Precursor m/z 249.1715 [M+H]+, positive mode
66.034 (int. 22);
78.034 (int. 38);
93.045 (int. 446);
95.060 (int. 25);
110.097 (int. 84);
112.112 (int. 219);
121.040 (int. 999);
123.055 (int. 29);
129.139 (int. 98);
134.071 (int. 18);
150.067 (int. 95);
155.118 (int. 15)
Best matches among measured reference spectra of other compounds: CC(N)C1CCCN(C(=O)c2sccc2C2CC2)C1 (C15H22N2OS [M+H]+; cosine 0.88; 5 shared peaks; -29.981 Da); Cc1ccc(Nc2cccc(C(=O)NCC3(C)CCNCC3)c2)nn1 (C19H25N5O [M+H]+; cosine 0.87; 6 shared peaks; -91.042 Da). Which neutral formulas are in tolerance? C13H20N4O (+2.1 ppm), C10H21FN4O2 (-2.5 ppm), C13H28S2 (+4.0 ppm), C12H25ClN2O (-5.3 ppm), C12H24O5 (+7.5 ppm); 6 CHNOPSFCl formulas within 10 ppm. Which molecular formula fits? C13H20N4O. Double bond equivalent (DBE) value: 6. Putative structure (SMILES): CN1CCCC(CNC(=O)c2cnccc2N)C1. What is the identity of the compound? 4-amino-N-[(1-methylpiperidin-3-yl)methyl]pyridine-3-carboxamide. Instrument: Bruker timsTOF Pro 2. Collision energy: 40 eV. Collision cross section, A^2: 158.2.
